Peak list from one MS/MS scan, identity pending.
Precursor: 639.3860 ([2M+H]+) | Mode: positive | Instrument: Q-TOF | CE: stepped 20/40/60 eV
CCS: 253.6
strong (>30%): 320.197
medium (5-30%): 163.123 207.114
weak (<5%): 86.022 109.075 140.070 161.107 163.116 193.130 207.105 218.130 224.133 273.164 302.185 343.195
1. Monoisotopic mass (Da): 319.1896
2. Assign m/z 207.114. C11H15N2O2+
3. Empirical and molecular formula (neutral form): C17H25N3O3
4. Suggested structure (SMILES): CCn1cc(C2OCCCC2C(=O)N2CC(O)(C3CC3)C2)cn1
5. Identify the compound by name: 3-cyclopropyl-1-[(2R,3R)-2-(1-ethyl-1H-pyrazol-4-yl)oxane-3-carbonyl]azetidin-3-ol
